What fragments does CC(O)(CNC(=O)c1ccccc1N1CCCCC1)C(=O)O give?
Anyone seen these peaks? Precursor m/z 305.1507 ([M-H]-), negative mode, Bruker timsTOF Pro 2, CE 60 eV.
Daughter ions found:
70.0297 10
77.0386 2
87.0073 4
98.0246 24
102.0353 11
104.0509 5
126.0175 2
131.0361 7
132.0450 100
156.0421 3
157.0530 7
166.0659 3
168.0820 10
174.0553 6
186.0927 3
215.1195 2
